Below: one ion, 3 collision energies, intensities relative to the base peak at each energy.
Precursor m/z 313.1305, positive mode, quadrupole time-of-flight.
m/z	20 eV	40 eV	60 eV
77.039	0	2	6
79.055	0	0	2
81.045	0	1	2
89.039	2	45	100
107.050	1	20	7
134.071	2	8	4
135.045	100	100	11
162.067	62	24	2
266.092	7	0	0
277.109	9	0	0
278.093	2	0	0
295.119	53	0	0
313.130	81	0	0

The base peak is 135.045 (C8H7O2+) when the collision energy is low and 89.039 (C7H5+) when it is high.
{"adduct": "[M+H]+", "fragments": "295.119 C16H15N4O2+; 162.067 C8H8N3O+; 135.045 C8H7O2+; 107.050 C7H7O+; 89.039 C7H5+", "formula": "C16H16N4O3", "smiles": "c1ccoc1-c1nnc(CCNC(=O)c2cccc(CO)c2)[nH]1"}
